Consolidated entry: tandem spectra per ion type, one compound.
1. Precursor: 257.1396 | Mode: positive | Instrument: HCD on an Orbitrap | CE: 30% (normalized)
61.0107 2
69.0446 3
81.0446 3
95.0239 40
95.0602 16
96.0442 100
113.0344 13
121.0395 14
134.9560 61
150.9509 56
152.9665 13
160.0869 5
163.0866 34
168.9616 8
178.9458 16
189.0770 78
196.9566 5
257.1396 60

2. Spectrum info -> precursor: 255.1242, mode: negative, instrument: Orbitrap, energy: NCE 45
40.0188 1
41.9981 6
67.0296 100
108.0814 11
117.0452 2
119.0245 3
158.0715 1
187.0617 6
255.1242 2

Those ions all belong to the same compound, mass 256.1323 from 257.1396 as [M+H]+; 256.1315 from 255.1242 as [M-H]-.
- Which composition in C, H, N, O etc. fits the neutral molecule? C14H16N4O
- Assign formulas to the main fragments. from the [M-H]- precursor, 187.0617 C9H7N4O-; 119.0245 C6H3N2O-; 67.0296 C3H3N2-; 41.9981 CNO-
- What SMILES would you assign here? O=C(Nc1ccncc1)c1ccnn1C1CCCC1
